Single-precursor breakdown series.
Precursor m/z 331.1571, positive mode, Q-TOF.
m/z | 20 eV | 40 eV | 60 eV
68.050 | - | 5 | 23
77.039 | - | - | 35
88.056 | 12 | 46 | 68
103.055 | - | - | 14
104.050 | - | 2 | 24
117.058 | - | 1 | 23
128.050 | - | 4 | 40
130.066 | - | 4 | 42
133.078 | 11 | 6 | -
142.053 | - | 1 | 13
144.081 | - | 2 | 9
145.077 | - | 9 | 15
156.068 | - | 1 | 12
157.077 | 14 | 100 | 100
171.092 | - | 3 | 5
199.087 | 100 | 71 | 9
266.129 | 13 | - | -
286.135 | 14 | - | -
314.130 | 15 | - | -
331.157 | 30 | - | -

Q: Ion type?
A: [M+H]+
Q: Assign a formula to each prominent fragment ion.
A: 314.130 C17H17FN3O2+, 286.135 C16H17FN3O+, 266.129 C16H16N3O+, 157.077 C7H10FN2O+, 156.068 C10H8N2+, 145.077 C6H10FN2O+, 142.053 C9H6N2+, 133.078 C5H10FN2O+
Q: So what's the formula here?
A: C17H19FN4O2
Q: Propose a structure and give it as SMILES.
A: NC(=O)C1CC(F)CN1C(=O)CCc1cnn(-c2ccccc2)c1
Q: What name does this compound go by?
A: (2S,4R)-4-fluoro-1-[3-(1-phenyl-1H-pyrazol-4-yl)propanoyl]pyrrolidine-2-carboxamide
